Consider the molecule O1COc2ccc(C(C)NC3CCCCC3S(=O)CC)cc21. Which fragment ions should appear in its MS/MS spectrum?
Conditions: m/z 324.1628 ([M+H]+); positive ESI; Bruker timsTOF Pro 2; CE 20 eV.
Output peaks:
abundant (over 30%) | 149.060 [C9H9O2+]	176.111 [C8H18NOS+]
less abundant (5 to 30%) | 98.097 [C6H12N+]
